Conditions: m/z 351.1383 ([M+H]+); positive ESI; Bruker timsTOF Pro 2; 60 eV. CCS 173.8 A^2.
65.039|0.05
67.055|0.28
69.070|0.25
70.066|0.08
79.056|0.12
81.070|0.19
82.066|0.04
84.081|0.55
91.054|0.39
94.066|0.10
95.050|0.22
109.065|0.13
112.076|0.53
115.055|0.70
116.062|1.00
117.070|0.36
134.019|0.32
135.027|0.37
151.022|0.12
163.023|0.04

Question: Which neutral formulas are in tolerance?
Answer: C17H22N2O4S (+2.8 ppm), C12H23ClN6O2S (+5.3 ppm), C12H20F2N6O2S (-7.5 ppm), C13H15F5N6 (+9.1 ppm); 81 CHNOPSFCl formulas within 10 ppm
Question: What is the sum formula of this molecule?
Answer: C17H22N2O4S
Question: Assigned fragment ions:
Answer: 135.027 C8H7S+; 134.019 C8H6S+; 117.070 C9H9+; 116.062 C9H8+; 115.055 C9H7+; 112.076 C6H10NO+; 91.054 C7H7+; 84.081 C5H10N+
Question: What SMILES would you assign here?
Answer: C1CC(NC(=O)CC2CCCCC(=O)N2)c2ccccc2S1(=O)=O
